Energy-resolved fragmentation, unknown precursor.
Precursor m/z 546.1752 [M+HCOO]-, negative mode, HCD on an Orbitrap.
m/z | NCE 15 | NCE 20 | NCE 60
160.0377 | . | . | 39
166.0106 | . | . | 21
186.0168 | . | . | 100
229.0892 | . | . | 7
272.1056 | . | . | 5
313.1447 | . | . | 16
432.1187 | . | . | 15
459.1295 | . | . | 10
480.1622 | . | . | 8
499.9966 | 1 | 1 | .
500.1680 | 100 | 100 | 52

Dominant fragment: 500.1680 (C28H21F3N5O-) at low energy, 186.0168 (C8H3F3NO-) at high energy.
FORMULA	C28H22F3N5O
SMILES	Cc1ccc(C(=O)Nc2cccc(C(F)(F)F)c2)cc1-c1ccc2c(-c3cnn(C4CC4)c3)n[nH]c2c1
NAME	FGFR1/DDR2 inhibitor 1
